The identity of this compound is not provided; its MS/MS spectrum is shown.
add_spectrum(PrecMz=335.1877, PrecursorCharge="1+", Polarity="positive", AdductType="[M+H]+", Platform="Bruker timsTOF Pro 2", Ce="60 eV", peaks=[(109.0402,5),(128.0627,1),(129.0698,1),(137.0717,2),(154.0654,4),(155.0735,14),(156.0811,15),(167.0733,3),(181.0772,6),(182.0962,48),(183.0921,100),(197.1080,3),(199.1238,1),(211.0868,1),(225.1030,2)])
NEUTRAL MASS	334.1794
PRECURSOR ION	C20H23N4O+
FRAGMENTS	183.0921 C12H11N2+; 182.0962 C13H12N+; 181.0772 C12H9N2+; 156.0811 C11H10N+; 155.0735 C11H9N+
FORMULA	C20H22N4O
RDBE	12
GROUPS	amide; benzene ring; pyridine; pyrazole
SMILES	c1cc(-c2ccncc2)ccc1C(C)NC(=O)c1cc(C)nn1CC
